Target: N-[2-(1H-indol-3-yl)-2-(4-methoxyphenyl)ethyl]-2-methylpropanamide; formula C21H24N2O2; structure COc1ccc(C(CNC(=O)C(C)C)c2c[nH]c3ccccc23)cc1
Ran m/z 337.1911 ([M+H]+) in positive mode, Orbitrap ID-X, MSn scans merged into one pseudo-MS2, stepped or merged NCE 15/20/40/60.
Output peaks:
41.0386 (7, C3H5+), 43.0542 (12, C3H7+), 71.0491 (4, C4H7O+), 77.0385 (4, C6H5+), 91.0541 (10, C7H7+), 118.0650 (13, C8H8N+), 119.0729 (5, C8H9N+), 121.0647 (10, C8H9O+), 135.0678 (4), 150.0913 (100, C9H12NO+), 159.0916 (4, C10H11N2+), 220.1332 (48, C13H18NO2+)
